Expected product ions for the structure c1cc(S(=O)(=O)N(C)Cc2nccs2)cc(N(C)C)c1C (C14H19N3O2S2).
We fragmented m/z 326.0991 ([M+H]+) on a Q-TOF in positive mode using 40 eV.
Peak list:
- {91.0542, 7} C7H7+
- {93.0700, 9} C7H9+
- {98.0062, 100} C4H4NS+
- {118.0653, 7} C8H8N+
- {119.0733, 15} C8H9N+
- {133.0886, 8} C9H11N+
- {134.0966, 56} C9H12N+
- {187.0454, 21}
- {201.0481, 5}
- {213.0697, 5} C9H13N2O2S+
- {216.0719, 17}
- {227.0851, 12} C10H15N2O2S+
Collision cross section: 176.6
